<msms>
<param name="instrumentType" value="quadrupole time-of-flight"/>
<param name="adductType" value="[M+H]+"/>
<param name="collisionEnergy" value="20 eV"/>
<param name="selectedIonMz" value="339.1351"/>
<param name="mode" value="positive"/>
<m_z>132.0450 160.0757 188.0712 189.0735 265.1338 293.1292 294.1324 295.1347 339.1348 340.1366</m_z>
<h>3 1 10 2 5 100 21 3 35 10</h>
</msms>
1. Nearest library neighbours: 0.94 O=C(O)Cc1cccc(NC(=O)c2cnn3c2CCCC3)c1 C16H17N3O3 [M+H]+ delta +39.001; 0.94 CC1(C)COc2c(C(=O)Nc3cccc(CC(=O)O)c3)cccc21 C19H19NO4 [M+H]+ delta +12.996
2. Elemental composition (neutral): C19H18N2O4
3. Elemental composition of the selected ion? C19H19N2O4+
4. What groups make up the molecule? carboxylic acid, amide, lactam, benzene ring
5. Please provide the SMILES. O=C1CCc2cc(C(=O)Nc3cccc(CC(=O)O)c3)ccc2N1C
